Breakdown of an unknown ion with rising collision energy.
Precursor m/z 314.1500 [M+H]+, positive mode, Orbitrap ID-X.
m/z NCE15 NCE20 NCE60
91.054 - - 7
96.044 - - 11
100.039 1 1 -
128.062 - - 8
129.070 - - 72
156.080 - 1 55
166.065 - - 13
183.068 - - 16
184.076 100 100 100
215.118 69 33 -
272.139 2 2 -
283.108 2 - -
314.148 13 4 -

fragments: 215.118 C13H15N2O+, 184.076 C12H10NO+, 183.068 C12H9NO+, 166.065 C12H8N+, 156.080 C11H10N+, 96.044 C5H6NO+
formula: C17H19N3O3
smiles: CC(=O)NCC(=O)N(C)Cc1cccnc1Oc1ccccc1
name: 2-ACETAMIDO-N-METHYL-N-[(2-PHENOXYPYRIDIN-3-YL)METHYL]ACETAMIDE
